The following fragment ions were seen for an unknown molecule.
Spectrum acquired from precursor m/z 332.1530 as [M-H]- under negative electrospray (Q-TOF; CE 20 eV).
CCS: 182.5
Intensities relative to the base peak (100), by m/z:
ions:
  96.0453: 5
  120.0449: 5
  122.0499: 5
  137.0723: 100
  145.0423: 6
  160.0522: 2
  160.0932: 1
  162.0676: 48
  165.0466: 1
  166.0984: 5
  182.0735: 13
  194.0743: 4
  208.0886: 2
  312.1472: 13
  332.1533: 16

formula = C16H20FN5O2
smiles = Cc1noc(C2CCCN(C(=O)NC(C)c3ccncc3F)C2)n1
